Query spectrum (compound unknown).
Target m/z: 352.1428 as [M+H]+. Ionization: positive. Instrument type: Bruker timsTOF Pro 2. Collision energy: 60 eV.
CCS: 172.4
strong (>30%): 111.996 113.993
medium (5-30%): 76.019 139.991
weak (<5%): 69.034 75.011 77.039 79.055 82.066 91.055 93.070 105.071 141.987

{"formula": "C17H22ClN3O3", "rdbe": "8", "groups": "amide, pyridine, piperidine, aryl chloride", "smiles": "NC(=O)C1CCOC1CC1CCN(C(=O)c2ncccc2Cl)CC1"}
